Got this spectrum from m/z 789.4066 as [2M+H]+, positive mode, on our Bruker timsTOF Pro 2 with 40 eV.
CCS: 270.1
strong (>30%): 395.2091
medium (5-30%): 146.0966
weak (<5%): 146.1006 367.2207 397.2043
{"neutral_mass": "394.2005", "formula": "C22H26N4O3", "fragments": "395.2091 C22H27N4O3+, 146.0966 C10H12N+", "smiles": "Cn1ccc(C(=O)N2CCN(C3CCCN(c4ccccc4)C3=O)CC2)cc1=O"}
